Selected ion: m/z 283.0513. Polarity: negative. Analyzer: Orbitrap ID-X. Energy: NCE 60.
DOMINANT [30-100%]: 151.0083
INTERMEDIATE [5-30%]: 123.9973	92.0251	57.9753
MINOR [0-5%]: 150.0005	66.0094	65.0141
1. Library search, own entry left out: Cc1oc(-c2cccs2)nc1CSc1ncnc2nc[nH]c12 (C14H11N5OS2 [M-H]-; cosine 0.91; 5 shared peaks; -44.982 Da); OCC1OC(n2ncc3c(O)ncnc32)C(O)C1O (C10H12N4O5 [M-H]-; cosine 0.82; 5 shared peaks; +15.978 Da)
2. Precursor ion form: [M-H]-
3. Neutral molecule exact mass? 284.0579
4. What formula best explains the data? C10H12N4O4S
5. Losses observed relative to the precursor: C5H8O4 (an anhydropentose) to 151.0083
6. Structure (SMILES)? OCC1OC(n2cnc3c(=S)nc[nH]c32)C(O)C1O
